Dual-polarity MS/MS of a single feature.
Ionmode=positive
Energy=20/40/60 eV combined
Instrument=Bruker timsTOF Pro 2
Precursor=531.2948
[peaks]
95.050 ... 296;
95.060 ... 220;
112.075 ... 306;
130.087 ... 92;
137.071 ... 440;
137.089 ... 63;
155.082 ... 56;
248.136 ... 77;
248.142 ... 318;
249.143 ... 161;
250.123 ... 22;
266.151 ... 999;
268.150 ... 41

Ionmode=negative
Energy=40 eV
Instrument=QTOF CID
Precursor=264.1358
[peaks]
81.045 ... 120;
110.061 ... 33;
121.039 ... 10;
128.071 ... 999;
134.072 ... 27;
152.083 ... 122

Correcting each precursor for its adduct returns 265.1438 from 531.2948 as [2M+H]+, 265.1431 from 264.1358 as [M-H]-.
Candidate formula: C13H19N3O3. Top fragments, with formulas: from the [2M+H]+ precursor, 266.151 C13H20N3O3+, 137.071 C7H9N2O+, 112.075 C6H10NO+, 95.060 C5H7N2+, 95.050 C6H7O+. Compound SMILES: Cn1cc(CCC(=O)NC2CCCC2C(=O)O)cn1.
